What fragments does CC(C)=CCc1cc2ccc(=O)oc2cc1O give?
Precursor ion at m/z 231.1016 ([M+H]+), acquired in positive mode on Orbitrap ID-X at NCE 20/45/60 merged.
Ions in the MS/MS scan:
68.9969 17
91.0540 34 C7H7+
95.0490 5
103.0541 14 C8H7+
119.0490 23 C8H7O+
147.0441 18 C9H7O2+
148.0518 6 C9H8O2+
171.0805 5 C12H11O+
175.0392 92 C10H7O3+
176.0470 10 C10H8O3+
231.1021 100 C14H15O3+
